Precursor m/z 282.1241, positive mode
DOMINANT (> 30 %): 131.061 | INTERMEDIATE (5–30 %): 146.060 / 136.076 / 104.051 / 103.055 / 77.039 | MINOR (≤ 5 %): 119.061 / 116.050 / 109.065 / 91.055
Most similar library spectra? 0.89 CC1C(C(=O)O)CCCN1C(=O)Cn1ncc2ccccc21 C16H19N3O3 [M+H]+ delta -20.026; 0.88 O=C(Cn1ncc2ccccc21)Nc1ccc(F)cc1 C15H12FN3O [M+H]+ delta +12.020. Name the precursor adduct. [M+H]+. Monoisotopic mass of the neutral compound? 281.1164. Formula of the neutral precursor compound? C16H15N3O2. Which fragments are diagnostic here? 77.039 = phenyl. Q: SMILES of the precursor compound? Cc1cccc(NC(=O)Cn2ncc3ccccc32)c1O. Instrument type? Bruker timsTOF Pro 2. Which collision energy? 40 eV. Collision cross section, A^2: 166.3.
